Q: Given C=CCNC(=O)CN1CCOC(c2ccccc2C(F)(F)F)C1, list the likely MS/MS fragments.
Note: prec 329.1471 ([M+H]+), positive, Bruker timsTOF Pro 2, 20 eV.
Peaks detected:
141.1028,"20" <C7H13N2O+>
244.0956,"97" <C12H13F3NO+>
329.1479,"100" <C16H20F3N2O2+>
CCS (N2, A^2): 174.4
